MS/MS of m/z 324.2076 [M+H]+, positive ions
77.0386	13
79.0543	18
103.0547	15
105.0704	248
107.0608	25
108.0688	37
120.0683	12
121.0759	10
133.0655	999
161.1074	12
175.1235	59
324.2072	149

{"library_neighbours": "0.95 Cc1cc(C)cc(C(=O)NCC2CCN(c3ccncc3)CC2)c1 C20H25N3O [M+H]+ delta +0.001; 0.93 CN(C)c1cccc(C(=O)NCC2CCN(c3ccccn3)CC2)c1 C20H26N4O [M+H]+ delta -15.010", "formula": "C20H25N3O", "smiles": "C1CC(CNC(=O)c2cc(C)ccc2C)CCN1c1ccncc1", "instrument": "Bruker timsTOF Pro 2", "collision_energy": "40 eV", "ccs": "189.5"}
